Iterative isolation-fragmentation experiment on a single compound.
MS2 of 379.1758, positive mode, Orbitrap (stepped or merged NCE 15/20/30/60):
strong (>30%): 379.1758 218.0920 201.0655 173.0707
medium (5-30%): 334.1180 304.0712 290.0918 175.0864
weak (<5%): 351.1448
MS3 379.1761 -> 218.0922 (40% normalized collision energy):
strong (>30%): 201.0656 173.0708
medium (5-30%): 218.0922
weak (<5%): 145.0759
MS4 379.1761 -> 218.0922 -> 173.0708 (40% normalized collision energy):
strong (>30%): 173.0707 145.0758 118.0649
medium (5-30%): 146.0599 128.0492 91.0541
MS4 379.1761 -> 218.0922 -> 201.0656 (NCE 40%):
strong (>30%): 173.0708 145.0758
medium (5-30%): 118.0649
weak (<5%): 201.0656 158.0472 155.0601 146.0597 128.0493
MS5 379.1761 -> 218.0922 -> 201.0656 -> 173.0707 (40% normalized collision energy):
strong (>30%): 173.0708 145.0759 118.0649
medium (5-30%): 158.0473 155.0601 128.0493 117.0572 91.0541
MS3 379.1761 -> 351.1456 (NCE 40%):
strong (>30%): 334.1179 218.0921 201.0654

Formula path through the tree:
C21H23N4O3+ -(C10H11NO)-> C11H12N3O2+ -(CH3NO)-> C10H9N2O+
C21H23N4O3+ -(C10H11NO)-> C11H12N3O2+ -(H3N)-> C11H9N2O2+ -(CO)-> C10H9N2O+
C21H23N4O3+ -(C2H4)-> C19H19N4O3+
Adduct	[M+H]+
Formula	C21H22N4O3
Smiles	CCOc1ncc(C)c2c1C(c1ccc(C#N)cc1OC)C(C(N)=O)=C(C)N2
Name	Finerenone
